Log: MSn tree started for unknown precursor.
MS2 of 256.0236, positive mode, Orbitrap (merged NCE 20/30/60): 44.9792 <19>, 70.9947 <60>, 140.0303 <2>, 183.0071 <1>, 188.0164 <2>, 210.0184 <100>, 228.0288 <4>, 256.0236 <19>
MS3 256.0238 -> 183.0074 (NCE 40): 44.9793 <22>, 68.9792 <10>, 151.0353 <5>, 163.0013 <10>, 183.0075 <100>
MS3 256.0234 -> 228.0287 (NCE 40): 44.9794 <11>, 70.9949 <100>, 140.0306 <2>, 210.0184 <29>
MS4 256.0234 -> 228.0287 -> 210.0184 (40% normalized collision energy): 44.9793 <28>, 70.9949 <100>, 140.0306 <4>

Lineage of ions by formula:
C11H8F2NO2S+ -(CO)-> C10H8F2NOS+ -(H2O)-> C10H6F2NS+
adduct: [M+H]+
formula: C11H7F2NO2S
smiles: O=C(O)Cc1csc(-c2ccc(F)c(F)c2)n1
